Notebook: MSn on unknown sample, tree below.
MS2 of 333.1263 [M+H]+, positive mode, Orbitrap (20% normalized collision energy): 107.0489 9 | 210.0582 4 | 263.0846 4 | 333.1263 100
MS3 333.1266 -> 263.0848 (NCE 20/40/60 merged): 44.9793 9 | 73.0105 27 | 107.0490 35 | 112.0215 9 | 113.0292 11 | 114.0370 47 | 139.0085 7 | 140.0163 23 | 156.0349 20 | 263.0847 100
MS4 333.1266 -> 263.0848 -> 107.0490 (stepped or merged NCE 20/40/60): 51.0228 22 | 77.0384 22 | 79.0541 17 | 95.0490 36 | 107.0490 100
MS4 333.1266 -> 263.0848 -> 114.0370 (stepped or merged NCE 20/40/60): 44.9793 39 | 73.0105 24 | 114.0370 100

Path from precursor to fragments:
C17H21N2O3S+ -(C4H6O)-> C13H15N2O2S+ -(C6H8N2OS)-> C7H7O+
C17H21N2O3S+ -(C4H6O)-> C13H15N2O2S+ -(C8H7NO2)-> C5H8NS+
Formula: C17H20N2O3S
Smiles: Cc1nc(C2CCCOC2)sc1C(=O)NCc1cccc(O)c1
